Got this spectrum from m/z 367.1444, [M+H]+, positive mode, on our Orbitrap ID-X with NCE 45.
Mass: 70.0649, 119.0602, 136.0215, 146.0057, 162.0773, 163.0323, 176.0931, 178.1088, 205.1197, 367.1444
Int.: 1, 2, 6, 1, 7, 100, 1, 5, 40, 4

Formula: C17H18N8S
Name: 1-{[3-(THIOPHEN-2-YL)-1H-PYRAZOL-4-YL]METHYL}-4-{[1,2,4]TRIAZOLO[4,3-B]PYRIDAZIN-7-YL}PIPERAZINE
Smiles: c1csc(-c2[nH]ncc2CN2CCN(c3cnn4cnnc4c3)CC2)c1
